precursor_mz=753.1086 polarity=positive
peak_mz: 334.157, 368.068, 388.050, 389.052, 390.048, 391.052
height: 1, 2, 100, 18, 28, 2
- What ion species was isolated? [2M+Na]+
- So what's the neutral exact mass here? 365.0601
- Anyone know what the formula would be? C16H16ClN3O3S
- Instrument: Bruker timsTOF Pro 2
- Energy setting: 20 eV
- CCS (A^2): 237.4
